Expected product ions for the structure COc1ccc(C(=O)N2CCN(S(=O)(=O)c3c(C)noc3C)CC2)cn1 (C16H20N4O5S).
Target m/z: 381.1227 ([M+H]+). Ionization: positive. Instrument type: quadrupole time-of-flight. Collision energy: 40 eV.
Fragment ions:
mz=136.040 int=100 C7H6NO2+, mz=108.045 int=8 C6H6NO+, mz=95.013 int=7.
CCS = 187.5
